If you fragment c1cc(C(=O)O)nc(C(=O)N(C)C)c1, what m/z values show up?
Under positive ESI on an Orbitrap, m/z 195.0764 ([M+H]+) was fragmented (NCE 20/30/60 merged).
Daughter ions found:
++ (5–30 %):
92.049; 96.044; 78.033; 120.044; 104.013
+++ (> 30 %):
195.076; 140.034; 167.082; 72.044; 94.028; 149.071
